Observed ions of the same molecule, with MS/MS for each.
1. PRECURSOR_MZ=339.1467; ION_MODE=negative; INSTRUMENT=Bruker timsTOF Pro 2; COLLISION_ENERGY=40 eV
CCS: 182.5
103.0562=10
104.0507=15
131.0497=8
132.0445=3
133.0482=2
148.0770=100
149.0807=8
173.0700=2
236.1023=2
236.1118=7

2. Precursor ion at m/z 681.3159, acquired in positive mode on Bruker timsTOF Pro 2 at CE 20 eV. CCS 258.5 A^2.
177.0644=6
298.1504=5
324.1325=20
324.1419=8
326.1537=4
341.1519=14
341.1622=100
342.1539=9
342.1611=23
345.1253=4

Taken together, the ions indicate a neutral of 340.1540 from 339.1467 as [M-H]-; 340.1543 from 681.3159 as [2M+H]+.
Q: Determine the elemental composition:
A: C18H20N4O3
Q: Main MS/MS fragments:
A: from the [M-H]- precursor, 236.1118 C16H14NO-, 148.0770 C9H10NO-, 131.0497 C9H7O-, 104.0507 C7H6N-, 103.0562 C8H7-
Q: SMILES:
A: O=C(CC(NC(N)=O)c1ccccc1)NC(C(N)=O)c1ccccc1
Q: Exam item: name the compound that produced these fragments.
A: N-[carbamoyl(phenyl)methyl]-3-(carbamoylamino)-3-phenylpropanamide
